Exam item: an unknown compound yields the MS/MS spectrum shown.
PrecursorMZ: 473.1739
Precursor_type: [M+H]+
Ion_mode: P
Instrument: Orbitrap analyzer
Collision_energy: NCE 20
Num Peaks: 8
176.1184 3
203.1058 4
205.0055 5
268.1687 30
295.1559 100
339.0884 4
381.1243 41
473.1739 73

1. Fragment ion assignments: 381.1243 C21H20ClN3O2+; 295.1559 C17H19N4O+; 205.0055 C11H6ClO2+; 176.1184 C10H14N3+
2. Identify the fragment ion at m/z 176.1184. C10H14N3+
3. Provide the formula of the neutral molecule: C27H25ClN4O2
4. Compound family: Benzene and substituted derivatives / Anilides
5. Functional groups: amide, secondary amine, aniline nitrogen, benzene ring, pyridine, piperazine, furan
6. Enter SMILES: O=C(c1ccc(-c2ccc(Cl)cc2)o1)N(Cc1ccccn1)c1ccc(N2CCNCC2)cc1
7. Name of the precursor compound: MK2-IN-1
